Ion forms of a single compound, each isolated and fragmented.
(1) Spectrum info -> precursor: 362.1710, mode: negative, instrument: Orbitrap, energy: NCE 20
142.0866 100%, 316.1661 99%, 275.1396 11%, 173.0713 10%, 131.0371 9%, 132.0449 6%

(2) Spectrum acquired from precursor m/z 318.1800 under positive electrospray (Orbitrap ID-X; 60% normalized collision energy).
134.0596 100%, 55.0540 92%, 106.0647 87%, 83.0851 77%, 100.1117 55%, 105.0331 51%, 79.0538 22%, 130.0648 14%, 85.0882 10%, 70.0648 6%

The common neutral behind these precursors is 317.1728 from 362.1710 as [M+HCOO]-; 317.1727 from 318.1800 as [M+H]+.
FORMULA	C17H23N3O3
FRAGMENTS	from the [M+HCOO]- precursor, 316.1661 C17H22N3O3-; 173.0713 C10H9N2O-; 142.0866 C7H12NO2-
NAME	3-(3-hydroxy-2,3-dimethylbutan-2-yl)-1-(3-methyl-5-phenyl-1,2-oxazol-4-yl)urea
SMILES	Cc1noc(-c2ccccc2)c1NC(=O)NC(C)(C)C(C)(C)O
